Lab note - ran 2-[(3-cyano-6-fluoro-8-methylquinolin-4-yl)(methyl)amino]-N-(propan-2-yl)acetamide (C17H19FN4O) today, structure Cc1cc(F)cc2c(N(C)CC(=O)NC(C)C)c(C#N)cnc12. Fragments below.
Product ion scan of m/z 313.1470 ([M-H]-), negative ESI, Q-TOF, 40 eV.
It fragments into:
S (> 30 %): 213.0711. M (5–30 %): 165.0467 / 185.0523.
Collision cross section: 169.5
